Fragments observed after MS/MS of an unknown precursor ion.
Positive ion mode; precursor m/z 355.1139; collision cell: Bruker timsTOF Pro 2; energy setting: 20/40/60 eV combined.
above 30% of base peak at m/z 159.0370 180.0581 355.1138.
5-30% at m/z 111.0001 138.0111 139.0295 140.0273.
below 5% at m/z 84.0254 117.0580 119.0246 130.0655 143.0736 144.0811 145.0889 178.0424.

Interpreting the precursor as [M+H]+ gives M = 355.1139 - 1.0073, i.e. 354.1066 Da.
Elemental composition C16H17ClF2N4O (+2.1 ppm, RDBE 9), picked from 107 formulas within 10 ppm.
Here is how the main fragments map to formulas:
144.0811 C10H10N+, loss of C6H8ClF2N3O
138.0111 C7H5ClN+, loss of C9H13F2N3O
130.0655 C9H8N+, loss of C7H10ClF2N3O
119.0246 C6H3N2O+, loss of C10H15ClF2N2
111.0001 C6H4Cl+, loss of C10H14F2N4O
The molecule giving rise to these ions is n1(CC(F)F)nccc1C(=O)NC1CCN(c2ccc(Cl)cc2)C1 (C16H17ClF2N4O).
